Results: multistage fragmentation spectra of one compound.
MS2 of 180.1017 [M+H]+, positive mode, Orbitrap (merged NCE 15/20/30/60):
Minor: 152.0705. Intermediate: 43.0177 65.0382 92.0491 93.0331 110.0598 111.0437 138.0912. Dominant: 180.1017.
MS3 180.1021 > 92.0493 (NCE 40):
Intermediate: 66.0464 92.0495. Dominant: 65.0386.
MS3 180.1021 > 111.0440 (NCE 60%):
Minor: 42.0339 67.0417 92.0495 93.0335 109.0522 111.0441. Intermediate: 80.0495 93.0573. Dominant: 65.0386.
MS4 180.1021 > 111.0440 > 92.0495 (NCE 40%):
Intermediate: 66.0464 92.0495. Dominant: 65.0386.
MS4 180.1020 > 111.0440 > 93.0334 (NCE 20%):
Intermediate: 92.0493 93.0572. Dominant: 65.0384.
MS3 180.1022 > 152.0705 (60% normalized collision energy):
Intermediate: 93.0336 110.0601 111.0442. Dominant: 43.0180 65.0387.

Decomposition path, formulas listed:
C10H14NO2+ -(C4H8O2)-> C6H6N+
C10H14NO2+ -(C2H4)-> C8H10NO2+
formula: C10H13NO2
class: Benzene and substituted derivatives / Anilides
smiles: O=C(C)Nc1ccc(OCC)cc1
name: phenacetin
